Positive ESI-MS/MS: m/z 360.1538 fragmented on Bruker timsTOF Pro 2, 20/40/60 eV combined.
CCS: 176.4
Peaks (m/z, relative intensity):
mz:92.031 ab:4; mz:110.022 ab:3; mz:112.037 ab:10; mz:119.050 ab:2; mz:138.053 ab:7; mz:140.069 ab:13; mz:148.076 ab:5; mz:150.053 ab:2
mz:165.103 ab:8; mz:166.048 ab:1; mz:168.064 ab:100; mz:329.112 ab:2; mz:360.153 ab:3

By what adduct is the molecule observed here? [M+H]+. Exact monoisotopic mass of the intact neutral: 359.1457. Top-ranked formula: C16H20F3N3O3. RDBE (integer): 7. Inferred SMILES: CNC(=O)c1cccc(CNC(=O)C2COCCN2CC(F)(F)F)c1.
